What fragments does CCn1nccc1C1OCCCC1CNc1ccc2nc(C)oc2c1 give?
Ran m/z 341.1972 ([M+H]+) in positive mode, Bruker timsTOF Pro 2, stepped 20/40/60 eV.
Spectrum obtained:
# ++ [5-30%]
81.045; 161.071; 149.108; 119.062; 150.115; 187.087; 118.065; 108.081; 94.066; 121.077; 232.121; 181.134
# +++ [>30%]
341.198; 193.134; 135.092; 109.076
CCS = 185.4
